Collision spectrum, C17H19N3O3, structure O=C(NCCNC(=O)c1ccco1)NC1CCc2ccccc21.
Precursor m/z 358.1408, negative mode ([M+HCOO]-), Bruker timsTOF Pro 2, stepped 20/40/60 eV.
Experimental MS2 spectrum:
strong, > 30 %: 153.067 [C7H9N2O2-], 312.135 [C17H18N3O3-]. medium, 5–30 %: 85.041 [C3H5N2O-]. weak, ≤ 5 %: 67.018 [C4H3O-], 179.046 [C8H7N2O3-].
